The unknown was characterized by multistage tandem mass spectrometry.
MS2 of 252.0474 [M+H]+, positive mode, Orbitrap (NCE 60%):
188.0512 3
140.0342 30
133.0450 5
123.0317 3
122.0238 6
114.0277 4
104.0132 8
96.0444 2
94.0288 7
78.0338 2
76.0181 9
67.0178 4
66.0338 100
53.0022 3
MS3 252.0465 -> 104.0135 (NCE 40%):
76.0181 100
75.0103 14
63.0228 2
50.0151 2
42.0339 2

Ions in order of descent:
C12H8F2NO3+ -(C6H6F2O2)-> C6H2NO+
Question: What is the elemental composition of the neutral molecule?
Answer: C12H7F2NO3
Question: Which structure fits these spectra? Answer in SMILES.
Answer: O=C(O)c1ccnc(Oc2ccc(F)cc2F)c1
